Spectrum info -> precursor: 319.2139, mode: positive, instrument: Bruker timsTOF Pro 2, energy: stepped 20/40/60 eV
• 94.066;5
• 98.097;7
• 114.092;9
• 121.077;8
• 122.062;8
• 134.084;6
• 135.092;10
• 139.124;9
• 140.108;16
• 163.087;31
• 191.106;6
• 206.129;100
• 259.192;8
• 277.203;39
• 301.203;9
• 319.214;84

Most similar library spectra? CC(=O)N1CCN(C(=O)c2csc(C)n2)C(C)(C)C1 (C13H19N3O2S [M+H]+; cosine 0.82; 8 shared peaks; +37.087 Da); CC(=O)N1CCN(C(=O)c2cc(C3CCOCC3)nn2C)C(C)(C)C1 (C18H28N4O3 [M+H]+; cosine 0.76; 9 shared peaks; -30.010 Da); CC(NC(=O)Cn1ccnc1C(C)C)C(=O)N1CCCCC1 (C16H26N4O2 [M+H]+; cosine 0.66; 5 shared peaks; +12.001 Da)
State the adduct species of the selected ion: [M+H]+
Formula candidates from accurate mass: C14H27FN4O3 (-0.3 ppm), C17H26N4O2 (+3.3 ppm), C16H30O6 (+7.5 ppm); 14 CHNOPSFCl formulas within 10 ppm
Chemical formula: C17H26N4O2
What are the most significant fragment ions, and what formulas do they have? 277.203 C15H25N4O+, 206.129 C11H16N3O+, 163.087 C9H11N2O+
Which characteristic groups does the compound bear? amide; piperazine; pyrimidine
Candidate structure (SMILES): CC(=O)N1CCN(C(=O)c2cnc(C(C)(C)C)nc2)C(C)(C)C1
Title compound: 1-[4-(2-tert-butylpyrimidine-5-carbonyl)-3,3-dimethylpiperazin-1-yl]ethan-1-one
